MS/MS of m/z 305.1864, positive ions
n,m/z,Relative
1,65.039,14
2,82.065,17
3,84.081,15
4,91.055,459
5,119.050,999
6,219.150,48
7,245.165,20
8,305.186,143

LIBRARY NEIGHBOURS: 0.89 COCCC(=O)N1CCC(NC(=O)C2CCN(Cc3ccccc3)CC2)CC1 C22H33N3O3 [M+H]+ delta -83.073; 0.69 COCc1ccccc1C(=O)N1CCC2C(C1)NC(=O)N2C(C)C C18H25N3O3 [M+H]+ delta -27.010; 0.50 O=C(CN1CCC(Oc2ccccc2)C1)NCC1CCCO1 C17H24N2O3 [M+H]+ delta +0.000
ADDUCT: [M+H]+
NEUTRAL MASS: 304.1787
FORMULA: C17H24N2O3
FRAGMENTS: 219.150 C13H19N2O+, 119.050 C8H7O+, 91.055 C7H7+
GROUPS: amide; methoxy; benzene ring; piperidine
SMILES: Cc1ccccc1C(=O)NC1CCN(C(=O)C(C)OC)CC1
INSTRUMENT: Bruker timsTOF Pro 2
COLLISION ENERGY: 20/40/60 eV combined
CCS: 172.3
